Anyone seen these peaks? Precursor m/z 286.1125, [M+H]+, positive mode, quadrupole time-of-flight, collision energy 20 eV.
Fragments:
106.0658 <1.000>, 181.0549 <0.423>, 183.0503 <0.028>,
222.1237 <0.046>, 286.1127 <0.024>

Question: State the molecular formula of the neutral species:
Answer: C14H15N5S
Question: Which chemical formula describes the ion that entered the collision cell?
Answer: C14H16N5S+
Question: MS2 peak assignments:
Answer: 181.0549 C7H9N4S+; 106.0658 C7H8N+
Question: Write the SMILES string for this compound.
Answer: Cc1cc2nnc(SCCc3ccccn3)n2c(C)n1
